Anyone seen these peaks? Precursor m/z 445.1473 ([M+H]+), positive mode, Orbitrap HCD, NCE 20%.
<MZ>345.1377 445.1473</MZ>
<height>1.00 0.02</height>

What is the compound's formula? C20H24N6O2S2. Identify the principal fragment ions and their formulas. 345.1377 C17H21N4O2S+. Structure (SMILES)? c1ccc(C(=O)NC(c2nnc(SCC(=O)Nc3nccs3)n2C)C(C)C)cc1C.
